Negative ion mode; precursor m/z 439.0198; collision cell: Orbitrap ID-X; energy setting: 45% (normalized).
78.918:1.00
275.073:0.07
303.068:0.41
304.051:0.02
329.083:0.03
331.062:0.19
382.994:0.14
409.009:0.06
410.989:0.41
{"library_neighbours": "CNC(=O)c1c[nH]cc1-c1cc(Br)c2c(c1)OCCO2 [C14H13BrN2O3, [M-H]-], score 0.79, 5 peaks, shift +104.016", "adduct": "[M-H]-", "formula": "C20H14BrFN4O2", "fragments": "410.989 C18H9BrFN4O2-; 409.009 C19H11BrFN4O-; 331.062 C18H8FN4O2-; 78.918 Br-", "smiles": "Fc1ccc(-c2nc3cnc(Br)cn3c2Nc2ccc3c(c2)OCCO3)cc1"}
